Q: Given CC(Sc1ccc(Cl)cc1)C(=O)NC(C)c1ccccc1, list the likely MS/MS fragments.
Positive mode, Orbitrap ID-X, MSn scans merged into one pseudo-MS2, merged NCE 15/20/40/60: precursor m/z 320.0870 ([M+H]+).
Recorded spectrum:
{105.0697 : 100 "C8H9+", 171.0030 : 67 "C8H8ClS+", 216.0248 : 42 "C9H11ClNOS+", 142.9716 : 31 "C6H4ClS+", 108.0027 : 30 "C6H4S+", 77.0384 : 28 "C6H5+", 51.0229 : 27, 79.0540 : 20 "C6H7+", 95.0490 : 18, 136.0340 : 17 "C8H8S+", 103.0540 : 12 "C8H7+", 58.9949 : 11 "C2H3S+", 98.9995 : 7, 320.0874 : 6 "C17H19ClNOS+", 68.9792 : 5 "C3HS+", 135.0262 : 5 "C8H7S+"}
